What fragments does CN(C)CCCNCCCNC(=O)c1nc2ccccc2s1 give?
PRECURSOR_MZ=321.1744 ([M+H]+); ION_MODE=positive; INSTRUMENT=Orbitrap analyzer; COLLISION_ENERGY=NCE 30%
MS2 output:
(58.065 0.09) = C3H8N+, (86.096 1.00) = C5H12N+, (136.021 0.06) = C7H6NS+, (141.102 0.12) = C7H13N2O+, (186.160 0.02) = C9H20N3O+, (191.027 0.02) = C9H7N2OS+, (219.059 0.18) = C11H11N2OS+, (232.090 0.04) = C12H14N3S+, (276.117 0.21) = C14H18N3OS+, (303.164 0.09) = C16H23N4S+
(321.174 0.11) = C16H25N4OS+
